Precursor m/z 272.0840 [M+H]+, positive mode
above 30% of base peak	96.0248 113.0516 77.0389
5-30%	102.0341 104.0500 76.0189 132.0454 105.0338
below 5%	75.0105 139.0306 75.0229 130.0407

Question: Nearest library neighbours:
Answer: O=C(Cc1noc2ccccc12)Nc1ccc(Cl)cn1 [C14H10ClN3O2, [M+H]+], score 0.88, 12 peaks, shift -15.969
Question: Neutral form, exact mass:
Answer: 271.0757
Question: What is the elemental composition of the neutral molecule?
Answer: C14H10FN3O2
Question: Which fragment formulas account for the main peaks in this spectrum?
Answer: 113.0516 C5H6FN2+; 104.0500 C7H6N+; 102.0341 C7H4N+; 96.0248 C5H3FN+; 77.0389 C6H5+
Question: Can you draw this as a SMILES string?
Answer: O=C(Cc1noc2ccccc12)Nc1ccc(F)cn1
Question: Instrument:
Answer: Bruker timsTOF Pro 2
Question: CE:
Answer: 60 eV
Question: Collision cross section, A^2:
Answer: 158.2
